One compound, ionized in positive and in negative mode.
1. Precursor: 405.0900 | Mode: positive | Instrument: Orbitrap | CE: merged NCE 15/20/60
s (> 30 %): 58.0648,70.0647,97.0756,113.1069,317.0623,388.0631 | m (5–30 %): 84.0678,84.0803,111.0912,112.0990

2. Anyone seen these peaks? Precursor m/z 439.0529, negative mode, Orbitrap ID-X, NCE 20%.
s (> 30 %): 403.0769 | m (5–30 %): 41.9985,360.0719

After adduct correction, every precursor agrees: 404.0827 from 405.0900 as [M+H]+; 404.0835 from 439.0529 as [M+Cl]-.
Q: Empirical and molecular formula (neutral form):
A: C14H20N4O6S2
Q: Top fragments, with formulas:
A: from the [M+H]+ precursor, 388.0631 C14H18N3O6S2+; 317.0623 C12H17N2O4S2+; 113.1069 C6H13N2+; 97.0756 C5H9N2+; 58.0648 C3H8N+
Q: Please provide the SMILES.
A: CC(C(=O)NC(N)=O)N1CCN(S(=O)(=O)c2cc(C(=O)OC)cs2)CC1
